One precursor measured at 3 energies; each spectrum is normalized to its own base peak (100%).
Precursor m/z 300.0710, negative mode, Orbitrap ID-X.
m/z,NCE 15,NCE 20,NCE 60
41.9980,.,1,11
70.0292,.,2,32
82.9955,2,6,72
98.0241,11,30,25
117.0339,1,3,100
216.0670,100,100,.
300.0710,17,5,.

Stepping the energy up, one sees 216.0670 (C12H10NO3-) lose its lead to 117.0339 (C8H5O-).
1. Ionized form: [M-H]-
2. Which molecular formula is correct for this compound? C16H15NO3S
3. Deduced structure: C(C)(O)(CNC(=O)c1cc2ccccc2o1)c1cccs1
